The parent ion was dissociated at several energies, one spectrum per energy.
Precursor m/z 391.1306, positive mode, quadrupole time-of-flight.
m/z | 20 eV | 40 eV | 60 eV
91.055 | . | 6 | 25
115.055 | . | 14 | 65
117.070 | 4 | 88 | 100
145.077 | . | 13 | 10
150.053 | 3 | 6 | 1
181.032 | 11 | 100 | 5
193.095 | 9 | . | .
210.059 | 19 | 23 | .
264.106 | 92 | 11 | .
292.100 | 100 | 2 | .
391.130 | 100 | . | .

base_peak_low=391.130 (C17H22F3N2O3S+); base_peak_high=117.070 (C9H9+)
adduct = [M+H]+
formula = C17H21F3N2O3S
smiles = O=C(NCC(F)(F)F)C1CCN(S(=O)(=O)c2ccc3c(c2)CCC3)CC1
